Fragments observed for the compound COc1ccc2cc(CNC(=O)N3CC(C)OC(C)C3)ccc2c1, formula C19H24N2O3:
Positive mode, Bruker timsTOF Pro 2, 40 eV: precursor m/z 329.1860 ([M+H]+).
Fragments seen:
mass/charge;abundance;label
171.081;100;C12H11O+
156.057;3;C11H8O+
142.087;14;C7H12NO2+
128.062;8;C10H8+
98.096;3;C6H12N+
84.044;8;C4H6NO+
CCS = 186.4
